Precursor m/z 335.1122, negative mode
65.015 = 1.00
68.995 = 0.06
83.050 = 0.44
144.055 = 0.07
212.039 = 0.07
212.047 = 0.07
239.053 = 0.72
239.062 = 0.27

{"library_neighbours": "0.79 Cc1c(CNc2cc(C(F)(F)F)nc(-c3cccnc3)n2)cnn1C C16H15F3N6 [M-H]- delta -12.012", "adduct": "[M-H]-", "candidate_formulas": "C16H15F3N4O (-1.0 ppm), C10H20ClF3N4O3 (+5.6 ppm), C10H22F2N2O6S (+8.4 ppm); 68 CHNOPSFCl formulas within 10 ppm", "formula": "C16H15F3N4O", "fragments": "239.053 C10H6F3N4-, 83.050 C5H7O-, 68.995 CF3-", "rdbe": "10", "groups": "alcohol, pyridine, piperidine, pyrimidine, trifluoromethyl", "smiles": "N1(c2cc(C(F)(F)F)nc(-c3ccncc3)n2)CCC2(O)CC2C1", "instrument": "Bruker timsTOF Pro 2", "collision_energy": "60 eV", "ccs": "176.4"}
